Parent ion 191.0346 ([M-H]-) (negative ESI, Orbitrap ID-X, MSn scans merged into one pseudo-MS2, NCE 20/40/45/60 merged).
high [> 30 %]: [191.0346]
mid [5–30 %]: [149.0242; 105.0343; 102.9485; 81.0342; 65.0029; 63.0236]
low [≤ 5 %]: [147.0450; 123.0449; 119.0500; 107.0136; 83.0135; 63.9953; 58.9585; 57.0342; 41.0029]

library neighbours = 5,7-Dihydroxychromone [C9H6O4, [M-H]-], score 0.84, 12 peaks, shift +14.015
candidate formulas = C8H10F2OS (-0.9 ppm), C10H8O4 (-2.0 ppm), C5H9ClN4O2 (+2.5 ppm); 4 CHNOPSFCl formulas within 5 ppm
formula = C10H8O4
fragments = 149.0242 C8H5O3-; 147.0450 C9H7O2-
class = 1-benzopyrans
name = Noreugenin
smiles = Cc1cc(=O)c2c(O)cc(O)cc2o1
